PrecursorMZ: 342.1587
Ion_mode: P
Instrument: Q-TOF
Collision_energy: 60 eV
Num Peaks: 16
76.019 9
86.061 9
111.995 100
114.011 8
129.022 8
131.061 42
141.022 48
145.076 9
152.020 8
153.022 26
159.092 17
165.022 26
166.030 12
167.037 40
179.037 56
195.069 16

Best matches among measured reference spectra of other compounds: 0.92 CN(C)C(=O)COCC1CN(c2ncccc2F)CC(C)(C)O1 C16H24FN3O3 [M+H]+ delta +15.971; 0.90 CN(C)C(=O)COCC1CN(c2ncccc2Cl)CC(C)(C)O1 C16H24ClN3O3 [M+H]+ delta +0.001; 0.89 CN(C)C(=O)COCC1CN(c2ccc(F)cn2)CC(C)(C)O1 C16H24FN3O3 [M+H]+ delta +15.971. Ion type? [M+H]+. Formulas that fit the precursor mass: C16H24ClN3O3 (+2.4 ppm), C12H17F2N9O (-2.9 ppm), C14H20F5N3O (-3.6 ppm), C22H19N3O (-4.1 ppm), C17H19N5O3 (+7.7 ppm); 44 CHNOPSFCl formulas within 10 ppm. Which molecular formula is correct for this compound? C16H24ClN3O3. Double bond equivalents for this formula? 6. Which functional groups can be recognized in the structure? amide, pyridine, morpholine, aryl chloride. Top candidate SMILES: CN(C)C(=O)COCC1CN(c2ccc(Cl)cn2)CC(C)(C)O1.
